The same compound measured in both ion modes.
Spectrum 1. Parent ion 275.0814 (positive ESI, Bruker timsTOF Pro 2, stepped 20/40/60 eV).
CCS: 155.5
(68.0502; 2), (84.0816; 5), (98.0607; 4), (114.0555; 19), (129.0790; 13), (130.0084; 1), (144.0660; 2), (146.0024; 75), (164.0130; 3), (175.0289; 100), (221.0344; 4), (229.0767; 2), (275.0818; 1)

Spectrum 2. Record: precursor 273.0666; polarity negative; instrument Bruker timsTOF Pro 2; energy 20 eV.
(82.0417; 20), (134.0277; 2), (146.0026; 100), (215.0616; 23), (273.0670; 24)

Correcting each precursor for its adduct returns 274.0741 from 275.0814 as [M+H]+; 274.0739 from 273.0666 as [M-H]-.
1. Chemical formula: C9H14N4O4S
2. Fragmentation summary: from the [M+H]+ precursor, 221.0344 C5H9N4O4S+, 175.0289 C4H7N4O2S+, 146.0024 C3H4N3O2S+, 114.0555 C5H8NO2+, 84.0816 C5H10N+
3. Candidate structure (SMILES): Cn1ncc(S(=O)(=O)N(CC(=O)O)CC2CC2)n1
4. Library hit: 2-[N-(cyclopropylmethyl)-2-methyl-2H-1,2,3-triazole-4-sulfonamido]acetic acid
